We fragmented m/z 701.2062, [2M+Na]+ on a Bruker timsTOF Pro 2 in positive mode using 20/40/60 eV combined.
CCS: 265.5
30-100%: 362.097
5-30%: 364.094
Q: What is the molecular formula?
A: C15H21N3O2S2
Q: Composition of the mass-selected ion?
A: C30H42N6NaO4S4+
